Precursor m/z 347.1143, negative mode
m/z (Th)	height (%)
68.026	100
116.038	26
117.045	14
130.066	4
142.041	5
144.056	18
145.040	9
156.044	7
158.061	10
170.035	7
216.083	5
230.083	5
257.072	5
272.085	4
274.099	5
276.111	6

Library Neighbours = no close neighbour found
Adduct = [M-H]-
Candidate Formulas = C11H20N6O5S (0.0 ppm), C19H16N4O3 (-1.9 ppm), C13H21ClN4O5 (+4.4 ppm), C13H22Cl2N6O (-4.7 ppm); 93 CHNOPSFCl formulas within 10 ppm
Formula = C19H16N4O3
Precursor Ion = C19H15N4O3-
Fragments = 274.099 C17H12N3O-; 216.083 C16H10N-; 170.035 C9H4N3O-; 158.061 C10H8NO-; 156.044 C10H6NO-; 144.056 C8H6N3-; 142.041 C8H4N3-; 68.026 C2H2N3-
Smiles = O=C(O)C1Cc2ccccc2CN1C(=O)c1cccc(-n2cncn2)c1
Instrument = Bruker timsTOF Pro 2
Collision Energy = 60 eV
Ccs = 181.7
